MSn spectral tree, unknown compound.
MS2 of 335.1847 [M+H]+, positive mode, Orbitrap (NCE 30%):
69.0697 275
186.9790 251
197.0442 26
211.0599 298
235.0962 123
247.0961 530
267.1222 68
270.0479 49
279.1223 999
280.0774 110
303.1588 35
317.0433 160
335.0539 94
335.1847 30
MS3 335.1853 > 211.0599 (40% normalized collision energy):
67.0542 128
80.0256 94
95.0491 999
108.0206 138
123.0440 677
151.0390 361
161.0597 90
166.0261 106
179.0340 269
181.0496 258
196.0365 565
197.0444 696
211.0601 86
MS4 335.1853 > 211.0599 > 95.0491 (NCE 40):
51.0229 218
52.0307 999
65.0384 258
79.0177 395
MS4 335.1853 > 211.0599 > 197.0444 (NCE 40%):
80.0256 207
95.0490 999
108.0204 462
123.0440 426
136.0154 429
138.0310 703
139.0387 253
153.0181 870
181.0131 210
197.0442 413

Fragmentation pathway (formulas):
C19H27O5+ -(C9H16)-> C10H11O5+ -(CH2)-> C9H9O5+
FORMULA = C19H26O5
SMILES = COC(=O)c1c2c(c(OC)c3c1CCC(C)(C)O3)OC(C)(C)CC2
